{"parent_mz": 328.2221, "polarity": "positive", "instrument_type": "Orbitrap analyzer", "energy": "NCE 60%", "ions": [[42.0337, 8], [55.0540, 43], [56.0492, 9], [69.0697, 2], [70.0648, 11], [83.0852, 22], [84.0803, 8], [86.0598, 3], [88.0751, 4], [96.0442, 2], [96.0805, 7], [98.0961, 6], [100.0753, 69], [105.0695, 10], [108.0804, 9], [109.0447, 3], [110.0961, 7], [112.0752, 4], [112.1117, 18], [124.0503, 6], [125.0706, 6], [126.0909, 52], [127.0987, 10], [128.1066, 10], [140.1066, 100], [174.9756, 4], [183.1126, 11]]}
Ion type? [M+H]+
Which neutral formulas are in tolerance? C11H30ClN7O2 (-0.4 ppm), C17H30FN3S (+1.2 ppm), C9H26FN9O3 (+1.7 ppm), C15H32F2NO2P (+2.9 ppm), C16H29N3O4 (-3.0 ppm); 9 CHNOPSFCl formulas within 5 ppm
From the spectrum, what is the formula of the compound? C16H29N3O4
Key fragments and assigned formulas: 183.1126 C9H15N2O2+; 140.1066 C8H14NO+; 126.0909 C7H12NO+; 112.1117 C7H14N+; 100.0753 C5H10NO+; 83.0852 C6H11+; 70.0648 C4H8N+; 55.0540 C4H7+
IHD? 4
Tentative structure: C(C)(O)(CNC(=O)C(=O)N1CCC(C)CC1)CN1CCOCC1
